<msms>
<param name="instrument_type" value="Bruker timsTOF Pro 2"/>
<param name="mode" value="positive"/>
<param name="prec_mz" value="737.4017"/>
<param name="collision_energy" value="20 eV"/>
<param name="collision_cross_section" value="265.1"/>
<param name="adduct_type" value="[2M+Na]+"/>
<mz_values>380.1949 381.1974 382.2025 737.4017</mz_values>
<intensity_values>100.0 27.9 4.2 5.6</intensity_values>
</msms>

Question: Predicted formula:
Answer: C20H27N3O3
